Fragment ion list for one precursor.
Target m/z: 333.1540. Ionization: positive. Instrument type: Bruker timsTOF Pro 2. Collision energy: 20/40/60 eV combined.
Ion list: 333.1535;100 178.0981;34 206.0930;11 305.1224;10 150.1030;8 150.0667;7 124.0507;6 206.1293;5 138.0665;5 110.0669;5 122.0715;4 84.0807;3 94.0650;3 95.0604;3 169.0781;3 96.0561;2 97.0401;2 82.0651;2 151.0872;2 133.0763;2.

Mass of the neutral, [M+H]+ basis: 333.1540 - 1.0073 = 332.1467 Da
Accurate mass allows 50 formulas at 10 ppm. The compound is C14H19F3N4O2 (+2.1 ppm, 6 rings plus double bonds).
Peak-by-peak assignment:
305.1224 C12H16F3N4O2+, loss of ethylene (C2H4)
206.1293 C11H16N3O+, loss of C3H4F3NO
206.0930 C10H12N3O2+, loss of C4H8F3N
150.1030 C8H12N3+, loss of C6H8F3NO2
150.0667 C7H8N3O+, loss of C7H12F3NO
138.0665 C6H8N3O+, loss of C8H12F3NO
124.0507 C5H6N3O+, loss of C9H14F3NO
Rough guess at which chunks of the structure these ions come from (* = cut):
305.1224 *Oc1cncc(N2CCCC(C(=O)NCC(F)(F)F)C2)n1
206.1293 *C1CCCN(c2cncc(OCC)n2)C1
206.0930 *Oc1cncc(N2CCCC(C(*)=O)C2)n1
138.0665 *N(*)c1cncc(OCC)n1
Conclusion: 1-(6-ethoxypyrazin-2-yl)-N-(2,2,2-trifluoroethyl)piperidine-3-carboxamide, C14H19F3N4O2, CCOc1cncc(N2CCCC(C(=O)NCC(F)(F)F)C2)n1.
